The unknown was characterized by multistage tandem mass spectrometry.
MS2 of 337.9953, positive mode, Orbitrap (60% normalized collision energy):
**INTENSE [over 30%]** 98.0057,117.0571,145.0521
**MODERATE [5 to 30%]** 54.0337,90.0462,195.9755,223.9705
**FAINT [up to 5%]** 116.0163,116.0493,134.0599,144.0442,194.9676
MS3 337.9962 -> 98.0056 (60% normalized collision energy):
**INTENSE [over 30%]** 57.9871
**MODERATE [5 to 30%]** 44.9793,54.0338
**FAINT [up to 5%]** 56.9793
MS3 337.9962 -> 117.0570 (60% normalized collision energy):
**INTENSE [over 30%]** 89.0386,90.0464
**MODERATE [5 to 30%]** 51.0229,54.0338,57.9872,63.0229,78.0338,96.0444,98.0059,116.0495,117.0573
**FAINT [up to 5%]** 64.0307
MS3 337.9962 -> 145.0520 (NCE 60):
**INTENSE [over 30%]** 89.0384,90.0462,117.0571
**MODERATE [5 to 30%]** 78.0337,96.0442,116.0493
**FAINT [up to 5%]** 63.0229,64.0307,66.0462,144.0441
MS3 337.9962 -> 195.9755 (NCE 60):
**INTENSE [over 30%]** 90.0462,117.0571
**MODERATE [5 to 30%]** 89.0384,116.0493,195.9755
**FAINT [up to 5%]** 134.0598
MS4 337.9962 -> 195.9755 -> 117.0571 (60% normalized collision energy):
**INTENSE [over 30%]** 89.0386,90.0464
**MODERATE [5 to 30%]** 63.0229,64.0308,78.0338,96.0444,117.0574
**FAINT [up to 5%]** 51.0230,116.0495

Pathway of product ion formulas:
C13H13BrN3OS+ -(C9H9BrN2O)-> C4H4NS+
C13H13BrN3OS+ -(C5H6BrN2OS)-> C8H7N+
C13H13BrN3OS+ -(C4H6BrN2S)-> C9H7NO+
C13H13BrN3OS+ -(C5H6N2OS)-> C8H7BrN+ -(Br)-> C8H7N+
- What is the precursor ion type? [M+H]+
- Provide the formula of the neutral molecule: C13H12BrN3OS
- SMILES: O=C(NCc1nccs1)c1cc(Br)cnc1C1CC1
